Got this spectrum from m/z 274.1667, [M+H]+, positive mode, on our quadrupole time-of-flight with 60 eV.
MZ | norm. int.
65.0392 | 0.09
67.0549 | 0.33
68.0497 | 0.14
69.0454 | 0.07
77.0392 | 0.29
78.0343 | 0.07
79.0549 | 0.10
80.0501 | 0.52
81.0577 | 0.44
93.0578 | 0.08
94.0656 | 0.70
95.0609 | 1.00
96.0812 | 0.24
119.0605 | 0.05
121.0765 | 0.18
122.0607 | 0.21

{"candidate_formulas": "C14H19N5O (+1.7 ppm), C11H20FN5O2 (-2.5 ppm), C13H24ClN3O (-5.0 ppm), C13H23NO5 (+6.6 ppm), C8H21F2N5O3 (-6.7 ppm); 9 CHNOPSFCl formulas within 10 ppm", "formula": "C14H19N5O", "rdbe": "8", "smiles": "Cc1ncc(C(=O)NC(C)c2cn[nH]c2)c(C(C)C)n1", "name": "2-methyl-4-(propan-2-yl)-N-[1-(1H-pyrazol-4-yl)ethyl]pyrimidine-5-carboxamide"}
